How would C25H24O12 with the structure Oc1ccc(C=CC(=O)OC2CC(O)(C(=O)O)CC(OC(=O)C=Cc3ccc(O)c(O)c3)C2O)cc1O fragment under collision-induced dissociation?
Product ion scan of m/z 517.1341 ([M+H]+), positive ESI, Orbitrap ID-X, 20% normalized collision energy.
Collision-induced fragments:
- S, above 30% of base peak: 163.0388 [C9H7O3+]
- M, 5-30%: 499.1230 [C25H23O11+] / 319.0813 [C16H15O7+]
